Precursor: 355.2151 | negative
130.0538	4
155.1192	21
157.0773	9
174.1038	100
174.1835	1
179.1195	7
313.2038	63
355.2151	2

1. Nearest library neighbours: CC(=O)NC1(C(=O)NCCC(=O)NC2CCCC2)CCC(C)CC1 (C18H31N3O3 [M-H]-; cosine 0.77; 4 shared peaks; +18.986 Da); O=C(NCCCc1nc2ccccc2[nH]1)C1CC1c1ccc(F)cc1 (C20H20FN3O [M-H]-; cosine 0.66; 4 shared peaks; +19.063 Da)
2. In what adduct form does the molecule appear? [M-H]-
3. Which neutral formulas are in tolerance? C20H28N4O2 (+3.2 ppm), C15H29ClN8 (+5.6 ppm), C15H28F4N4O (+6.9 ppm), C13H33FN6S2 (+8.9 ppm); 33 CHNOPSFCl formulas within 10 ppm
4. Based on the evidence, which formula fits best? C20H28N4O2
5. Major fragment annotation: 313.2038 C18H25N4O-; 179.1195 C10H15N2O-; 174.1038 C10H12N3-; 157.0773 C10H9N2-; 155.1192 C8H15N2O-; 130.0538 C8H6N2-
6. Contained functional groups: amide; benzene ring; imidazole
7. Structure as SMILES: C(CCc1nc2ccccc2[nH]1)NC(=O)C1(NC(C)=O)CCC(C)CC1
8. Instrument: Bruker timsTOF Pro 2
9. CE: 40 eV
10. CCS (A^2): 185.0
